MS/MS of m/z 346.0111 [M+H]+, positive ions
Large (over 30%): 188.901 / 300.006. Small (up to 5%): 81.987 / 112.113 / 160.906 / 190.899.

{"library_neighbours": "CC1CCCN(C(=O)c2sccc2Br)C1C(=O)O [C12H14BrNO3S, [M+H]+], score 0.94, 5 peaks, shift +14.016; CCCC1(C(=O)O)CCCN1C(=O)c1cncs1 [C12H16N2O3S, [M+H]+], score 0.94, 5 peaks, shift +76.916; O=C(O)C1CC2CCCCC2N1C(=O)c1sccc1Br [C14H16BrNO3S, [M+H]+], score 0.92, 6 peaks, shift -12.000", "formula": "C13H16BrNO3S", "fragments": "300.006 C12H15BrNOS+, 188.901 C5H2BrOS+, 160.906 C4H2BrS+, 112.113 C7H14N+, 81.987 C4H2S+", "groups": "carboxylic acid; amide; thiophene; aryl bromide", "smiles": "CC1CCC(NC(=O)c2sccc2Br)(C(=O)O)CC1", "name": "1-(3-bromothiophene-2-amido)-4-methylcyclohexane-1-carboxylic acid", "instrument": "Bruker timsTOF Pro 2", "collision_energy": "20/40/60 eV combined", "ccs": "163.3"}
